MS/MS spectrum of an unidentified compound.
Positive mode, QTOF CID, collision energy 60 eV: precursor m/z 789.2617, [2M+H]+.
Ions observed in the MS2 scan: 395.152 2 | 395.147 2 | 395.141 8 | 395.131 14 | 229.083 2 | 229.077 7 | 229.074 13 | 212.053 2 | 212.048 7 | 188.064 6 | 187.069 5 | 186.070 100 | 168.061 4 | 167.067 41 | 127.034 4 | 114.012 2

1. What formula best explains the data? C18H20F2N4O2S
2. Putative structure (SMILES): O=C(Nc1nnc(C2CCOCC2)s1)NC1(c2ccc(F)cc2F)CCC1
